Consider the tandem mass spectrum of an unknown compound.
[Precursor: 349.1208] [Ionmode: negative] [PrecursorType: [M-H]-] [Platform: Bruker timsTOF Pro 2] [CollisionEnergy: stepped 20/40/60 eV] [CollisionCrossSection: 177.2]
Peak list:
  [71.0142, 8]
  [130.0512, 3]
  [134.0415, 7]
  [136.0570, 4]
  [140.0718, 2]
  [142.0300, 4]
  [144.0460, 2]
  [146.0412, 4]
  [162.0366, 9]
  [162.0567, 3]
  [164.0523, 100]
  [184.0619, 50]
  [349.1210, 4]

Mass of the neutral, [M-H]- basis: 349.1208 + 1.0073 = 350.1281 Da
Mass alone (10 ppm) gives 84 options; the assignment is C17H19FN2O5, error +0.8 ppm, RDBE 9.
Breaking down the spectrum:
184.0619 C8H10NO4-, loss of C9H8FNO
164.0523 C9H7FNO-, loss of C8H11NO4
162.0366 C9H5FNO-, loss of C8H13NO4
142.0300 C9H4NO-, loss of C8H14FNO4
136.0570 C8H7FN-, loss of C9H11NO5
134.0415 C8H5FN-, loss of C9H13NO5
71.0142 C3H3O2-, loss of C14H15FN2O3
This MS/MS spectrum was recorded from Fc1ccc2c(c1)CCC(=O)N2CCC(=O)N1CCOCC1C(=O)O, which has the formula C17H19FN2O5.
